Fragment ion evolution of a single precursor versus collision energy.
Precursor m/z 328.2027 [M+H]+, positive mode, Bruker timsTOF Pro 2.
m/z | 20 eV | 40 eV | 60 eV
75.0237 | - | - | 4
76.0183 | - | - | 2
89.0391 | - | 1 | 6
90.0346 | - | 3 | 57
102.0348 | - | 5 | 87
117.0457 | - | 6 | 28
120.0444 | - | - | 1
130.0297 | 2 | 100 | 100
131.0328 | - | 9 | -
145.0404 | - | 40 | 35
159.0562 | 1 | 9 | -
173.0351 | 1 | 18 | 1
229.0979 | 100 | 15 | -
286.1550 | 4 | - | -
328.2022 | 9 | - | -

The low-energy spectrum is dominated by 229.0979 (C13H13N2O2+), the high-energy spectrum by 130.0297 (C8H4NO+).
What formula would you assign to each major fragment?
229.0979 C13H13N2O2+, 173.0351 C9H5N2O2+, 145.0404 C8H5N2O+, 130.0297 C8H4NO+, 117.0457 C7H5N2+, 90.0346 C6H4N+
What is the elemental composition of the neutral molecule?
C19H25N3O2
Give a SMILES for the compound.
CC(C)Cn1nc(C(=O)N(C(C)C)C2CC2)c2ccccc2c1=O
